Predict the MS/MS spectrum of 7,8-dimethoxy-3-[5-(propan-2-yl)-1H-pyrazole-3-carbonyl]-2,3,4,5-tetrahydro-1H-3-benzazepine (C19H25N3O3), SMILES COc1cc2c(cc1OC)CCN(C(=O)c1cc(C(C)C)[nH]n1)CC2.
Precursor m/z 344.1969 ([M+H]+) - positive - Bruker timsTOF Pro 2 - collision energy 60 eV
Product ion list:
137.072 999 C7H9N2O+
122.048 243 C6H6N2O+
94.053 137 C5H6N2+
164.083 59 C8H10N3O+
179.107 38 C11H15O2+
CCS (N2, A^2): 185.0
